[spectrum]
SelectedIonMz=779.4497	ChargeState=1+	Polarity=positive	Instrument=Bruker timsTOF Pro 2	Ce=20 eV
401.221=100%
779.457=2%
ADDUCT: [2M+Na]+
NEUTRAL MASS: 378.2307
FORMULA: C24H30N2O2
